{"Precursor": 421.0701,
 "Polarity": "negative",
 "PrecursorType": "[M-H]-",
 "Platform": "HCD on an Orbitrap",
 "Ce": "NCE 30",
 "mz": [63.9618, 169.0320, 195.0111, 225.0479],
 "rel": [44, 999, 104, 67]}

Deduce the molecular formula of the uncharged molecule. C18H23BrN4OS
Annotated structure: c1cc(NC(=O)CSc2nnc(C3CCCCC3)n2CC)ccc1Br
